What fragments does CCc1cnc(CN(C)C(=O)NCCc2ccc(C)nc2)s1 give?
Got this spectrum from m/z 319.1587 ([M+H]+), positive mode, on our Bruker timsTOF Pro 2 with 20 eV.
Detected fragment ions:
large: 126.0382, 157.0807 | medium: 114.0379, 163.0877, 319.1593
CCS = 169.2
